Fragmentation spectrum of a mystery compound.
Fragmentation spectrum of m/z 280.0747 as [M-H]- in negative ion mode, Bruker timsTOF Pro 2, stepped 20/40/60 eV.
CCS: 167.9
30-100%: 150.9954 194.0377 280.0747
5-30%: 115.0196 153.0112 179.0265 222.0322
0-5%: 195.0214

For [M-H]- the neutral molecule weighs 280.0747 + 1.0073 = 281.0820.
Of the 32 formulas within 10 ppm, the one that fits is C14H16ClNO3 (+0.4 ppm, RDBE 7).
Top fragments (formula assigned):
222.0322 C11H9ClNO2-, loss of C3H6O
194.0377 C10H9ClNO-, loss of C4H6O2
179.0265 C10H8ClO-, loss of C4H7NO2
153.0112 C8H6ClO-, loss of C6H9NO2
150.9954 C8H4ClO-, loss of C6H11NO2
115.0196 C8H3O-, loss of C6H12ClNO2
Observed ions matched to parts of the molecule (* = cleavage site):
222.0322 *C(=O)NC(C)c1cc2cc(Cl)ccc2o1
194.0377 *NC(C)c1cc2cc(Cl)ccc2o1
179.0265 *C(C)c1cc2cc(Cl)ccc2o1
153.0112 *c1cc2cc(Cl)ccc2o1
Answer: N-[1-(5-chloro-1-benzofuran-2-yl)ethyl]-2-hydroxy-2-methylpropanamide; C14H16ClNO3; CC(NC(=O)C(C)(C)O)c1cc2cc(Cl)ccc2o1
Stereoisomers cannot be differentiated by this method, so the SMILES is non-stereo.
